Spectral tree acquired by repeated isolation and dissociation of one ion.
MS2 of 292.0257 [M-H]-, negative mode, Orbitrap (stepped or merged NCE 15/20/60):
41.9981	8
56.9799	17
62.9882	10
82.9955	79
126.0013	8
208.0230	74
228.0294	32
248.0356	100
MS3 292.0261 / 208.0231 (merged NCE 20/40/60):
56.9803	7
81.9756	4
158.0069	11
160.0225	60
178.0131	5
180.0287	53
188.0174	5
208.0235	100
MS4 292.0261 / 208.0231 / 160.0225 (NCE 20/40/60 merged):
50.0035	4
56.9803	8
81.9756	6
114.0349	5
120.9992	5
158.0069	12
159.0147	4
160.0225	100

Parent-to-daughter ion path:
C11H9F3NO3S-, minus C4H4S gives C7H5F3NO3-
formula	C11H10F3NO3S
smiles	O=C(c1cccs1)N1CCC(C(=O)O)(C(F)(F)F)C1
